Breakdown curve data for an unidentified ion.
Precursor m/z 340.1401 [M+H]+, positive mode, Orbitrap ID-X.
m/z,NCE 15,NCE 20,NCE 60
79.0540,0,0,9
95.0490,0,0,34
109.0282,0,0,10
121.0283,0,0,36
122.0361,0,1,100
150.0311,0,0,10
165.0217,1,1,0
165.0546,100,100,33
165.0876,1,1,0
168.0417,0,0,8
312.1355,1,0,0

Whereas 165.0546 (C9H9O3+) is the most intense fragment under gentle conditions, 122.0361 (C7H6O2+) prevails under harsh ones.
Formula: C17H17N5O3
Smiles: COc1cccc(C(=O)Nc2ccc(C)c(-n3cnnn3)c2)c1OC
